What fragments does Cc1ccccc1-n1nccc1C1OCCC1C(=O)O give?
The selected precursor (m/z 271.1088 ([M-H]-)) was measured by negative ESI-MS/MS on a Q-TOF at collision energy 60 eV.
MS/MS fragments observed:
80.0375,7
81.0458,9
90.0346,10
91.0314,7
93.0459,15
106.0661,22
107.0616,60
107.0690,11
115.0574,12
116.0497,19
129.0574,15
130.0667,91
144.0818,100
154.0658,16
180.0694,10
181.0772,10
CCS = 165.0
